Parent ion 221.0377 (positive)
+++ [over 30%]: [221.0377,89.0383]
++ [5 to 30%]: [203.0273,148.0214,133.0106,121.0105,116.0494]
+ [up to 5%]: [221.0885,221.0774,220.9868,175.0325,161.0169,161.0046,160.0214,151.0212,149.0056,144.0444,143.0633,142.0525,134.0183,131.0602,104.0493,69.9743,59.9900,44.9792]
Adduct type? [M+H]+. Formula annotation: C10H8N2O2S. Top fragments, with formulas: 203.0273 C10H7N2OS+, 175.0325 C9H7N2S+. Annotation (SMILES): Nc1nc(C(=O)O)c(-c2ccccc2)s1. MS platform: Orbitrap ID-X. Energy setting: merged NCE 15/20/45/60.
